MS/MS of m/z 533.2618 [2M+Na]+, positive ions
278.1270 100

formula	C15H17N3O
fragments	278.1270 C15H17N3NaO+
instrument	Bruker timsTOF Pro 2
collision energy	stepped 20/40/60 eV
ccs	241.3
